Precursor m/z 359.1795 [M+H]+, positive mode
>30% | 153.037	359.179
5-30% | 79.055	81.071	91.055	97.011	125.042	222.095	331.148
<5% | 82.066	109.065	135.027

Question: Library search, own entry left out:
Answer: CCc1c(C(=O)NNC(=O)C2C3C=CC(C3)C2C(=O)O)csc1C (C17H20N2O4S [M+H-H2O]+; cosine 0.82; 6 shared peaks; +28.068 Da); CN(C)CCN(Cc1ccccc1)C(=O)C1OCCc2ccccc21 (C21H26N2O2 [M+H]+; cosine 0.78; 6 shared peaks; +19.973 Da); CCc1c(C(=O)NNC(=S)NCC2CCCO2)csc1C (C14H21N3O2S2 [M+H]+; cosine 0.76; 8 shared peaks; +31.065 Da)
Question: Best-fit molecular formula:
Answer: C20H26N2O2S
Question: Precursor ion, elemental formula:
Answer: C20H27N2O2S+
Question: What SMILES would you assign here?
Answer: CCc1c(C(=O)N2CC3(C2)CN(C(=O)C2CC24CCC4)C3)csc1C
Question: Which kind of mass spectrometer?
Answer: Bruker timsTOF Pro 2
Question: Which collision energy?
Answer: 20/40/60 eV combined
Question: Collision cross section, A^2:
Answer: 200.8
